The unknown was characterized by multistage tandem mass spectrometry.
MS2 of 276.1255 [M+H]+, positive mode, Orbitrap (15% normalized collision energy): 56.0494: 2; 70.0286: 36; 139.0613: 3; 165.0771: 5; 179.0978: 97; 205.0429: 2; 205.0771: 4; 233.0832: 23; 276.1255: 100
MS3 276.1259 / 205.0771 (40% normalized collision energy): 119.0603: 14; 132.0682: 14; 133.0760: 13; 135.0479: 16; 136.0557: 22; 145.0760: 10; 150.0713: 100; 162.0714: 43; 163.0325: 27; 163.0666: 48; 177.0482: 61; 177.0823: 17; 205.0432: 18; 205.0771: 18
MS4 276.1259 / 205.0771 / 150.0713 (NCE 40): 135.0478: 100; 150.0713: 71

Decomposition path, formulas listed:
C13H15FN5O+, minus C2H5N3 gives C11H10FN2O+, minus C2HNO gives C9H9FN+
FORMULA	C13H14FN5O
SMILES	O=C(c1cn[nH]n1)N1CCN(c2ccc(F)cc2)CC1
